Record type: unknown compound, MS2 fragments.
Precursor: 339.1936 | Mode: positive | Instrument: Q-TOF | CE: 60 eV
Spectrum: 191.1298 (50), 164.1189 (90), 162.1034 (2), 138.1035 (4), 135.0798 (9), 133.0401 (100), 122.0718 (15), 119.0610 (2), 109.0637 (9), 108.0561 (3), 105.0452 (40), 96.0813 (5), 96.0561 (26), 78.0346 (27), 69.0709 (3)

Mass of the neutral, [M+H]+ basis: 339.1936 - 1.0073 = 338.1863 Da
formula_candidates=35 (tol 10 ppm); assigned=C18H22N6O; error=+2.4 ppm; rdbe=11
Main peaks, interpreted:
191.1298 C10H15N4+, loss of C8H8N2O
164.1189 C9H14N3+, loss of C9H9N3O
133.0401 C7H5N2O+, loss of C11H18N4
105.0452 C6H5N2+, loss of C12H18N4O
78.0346 C5H4N+, loss of C13H19N5O
Possible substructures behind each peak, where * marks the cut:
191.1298 *C1c2nnc(C3CCCC3)n2CCN1*
133.0401 *C(=O)c1cc(C#N)cn1C
105.0452 *c1cc(C#N)cn1C
78.0346 *c1cc(*)n(C)c1
Match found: C18H22N6O / CC1c2nnc(C3CCCC3)n2CCN1C(=O)c1cc(C#N)cn1C
